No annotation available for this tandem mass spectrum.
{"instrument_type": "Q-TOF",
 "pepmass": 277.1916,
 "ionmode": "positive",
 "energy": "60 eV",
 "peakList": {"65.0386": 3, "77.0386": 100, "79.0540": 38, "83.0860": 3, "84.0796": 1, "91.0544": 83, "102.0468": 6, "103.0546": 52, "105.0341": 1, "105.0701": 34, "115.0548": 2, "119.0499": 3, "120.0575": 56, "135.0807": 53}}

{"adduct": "[M+H]+", "formula": "C16H24N2O2", "groups": "methoxy, urea, benzene ring", "smiles": "N(CC1CC1(C)C)C(=O)NCc1ccc(C)c(OC)c1", "name": "3-[(2,2-dimethylcyclopropyl)methyl]-1-[(3-methoxy-4-methylphenyl)methyl]urea"}
